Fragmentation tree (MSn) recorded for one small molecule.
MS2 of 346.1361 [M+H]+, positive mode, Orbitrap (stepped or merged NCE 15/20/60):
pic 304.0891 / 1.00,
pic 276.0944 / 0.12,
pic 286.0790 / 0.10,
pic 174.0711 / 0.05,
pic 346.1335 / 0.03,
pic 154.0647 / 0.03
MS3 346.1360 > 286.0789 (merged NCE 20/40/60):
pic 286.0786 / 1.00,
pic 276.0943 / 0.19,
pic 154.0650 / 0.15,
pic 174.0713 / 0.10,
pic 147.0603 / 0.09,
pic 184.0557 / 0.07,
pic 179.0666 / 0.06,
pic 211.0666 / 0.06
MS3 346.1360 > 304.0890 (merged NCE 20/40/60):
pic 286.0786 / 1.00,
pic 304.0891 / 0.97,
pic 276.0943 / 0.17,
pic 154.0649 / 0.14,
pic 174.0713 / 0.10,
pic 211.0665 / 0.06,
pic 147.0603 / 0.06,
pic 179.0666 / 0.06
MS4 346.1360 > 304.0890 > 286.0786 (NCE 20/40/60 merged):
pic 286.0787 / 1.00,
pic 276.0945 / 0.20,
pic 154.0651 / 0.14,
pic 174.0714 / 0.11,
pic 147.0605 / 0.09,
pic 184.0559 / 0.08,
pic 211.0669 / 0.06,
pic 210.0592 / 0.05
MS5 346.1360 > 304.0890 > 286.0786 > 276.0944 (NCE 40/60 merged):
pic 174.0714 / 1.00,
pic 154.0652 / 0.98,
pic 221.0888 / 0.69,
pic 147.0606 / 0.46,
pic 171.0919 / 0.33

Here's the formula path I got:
C18H18F2N3O2+ -(C3H8O)-> C15H10F2N3O+
C18H18F2N3O2+ -(C3H6)-> C15H12F2N3O2+ -(H2O)-> C15H10F2N3O+
{"formula": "C18H17F2N3O2", "smiles": "Cc1ccc(-c2cc(C(F)F)n3ncc(C(=O)OC(C)C)c3n2)cc1"}
